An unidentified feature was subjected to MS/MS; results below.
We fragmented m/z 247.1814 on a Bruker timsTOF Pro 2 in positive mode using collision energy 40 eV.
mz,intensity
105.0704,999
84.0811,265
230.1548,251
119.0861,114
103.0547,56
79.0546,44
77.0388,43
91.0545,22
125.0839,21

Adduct [M+H]+ -> M = 247.1814 - 1.0073 = 246.1741 Da
For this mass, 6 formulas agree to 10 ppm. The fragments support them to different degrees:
C12H23FN2O2 -0.9 ppm, 16%
C13H27O2P -3.0 ppm, 0%
C15H22N2O +3.7 ppm, 100%
C8H19FN8 +10.0 ppm, 23%
C12H26N2OS -10.0 ppm, 16%
The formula C15H22N2O best accounts for the observed fragments, at +3.7 ppm and RDBE 6.
My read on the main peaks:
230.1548 C15H20NO+, loss of ammonia (H3N)
119.0861 C9H11+, loss of C6H12N2O
105.0704 C8H9+, loss of C7H14N2O
103.0547 C8H7+, loss of C7H16N2O
84.0811 C5H10N+, loss of C10H13NO
79.0546 C6H7+, loss of C9H16N2O
77.0388 C6H5+, loss of C9H18N2O; phenyl
Here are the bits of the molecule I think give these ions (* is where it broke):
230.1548 *CC1CCCN1C(=O)CCc1ccccc1C
119.0861 *CCc1ccccc1C
105.0704 *Cc1ccccc1C
103.0547 *Cc1ccccc1C
Structure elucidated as Cc1ccccc1CCC(=O)N1CCCC1CN; its formula is C15H22N2O.
